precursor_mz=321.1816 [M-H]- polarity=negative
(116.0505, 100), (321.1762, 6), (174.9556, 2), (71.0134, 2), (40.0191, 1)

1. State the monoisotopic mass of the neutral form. 322.1893
2. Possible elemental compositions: C17H26N2O4 (-1.2 ppm), C12H27ClN6O2 (+1.5 ppm), C18H27FN2S (+3.0 ppm), C10H23FN8O3 (+3.6 ppm); 12 CHNOPSFCl formulas within 5 ppm
3. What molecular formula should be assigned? C17H26N2O4
4. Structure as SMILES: COCC(O)CN(CCO)CC(O)Cn1ccc2ccccc21
5. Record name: 1-[(2-HYDROXY-3-METHOXYPROPYL)(2-HYDROXYETHYL)AMINO]-3-(1H-INDOL-1-YL)PROPAN-2-OL
6. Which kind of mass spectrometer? Orbitrap ID-X, MSn scans merged into one pseudo-MS2
7. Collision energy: merged NCE 20/30/40/60
